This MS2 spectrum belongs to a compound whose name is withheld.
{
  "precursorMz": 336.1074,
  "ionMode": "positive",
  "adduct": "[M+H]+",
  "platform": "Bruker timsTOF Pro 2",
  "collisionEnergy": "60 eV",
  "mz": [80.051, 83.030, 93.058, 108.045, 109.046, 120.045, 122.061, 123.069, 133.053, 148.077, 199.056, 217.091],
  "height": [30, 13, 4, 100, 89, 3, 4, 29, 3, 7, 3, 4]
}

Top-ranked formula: C17H18FNO3S. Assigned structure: COc1ccccc1NC(=O)C(C)S(=O)Cc1ccccc1F.
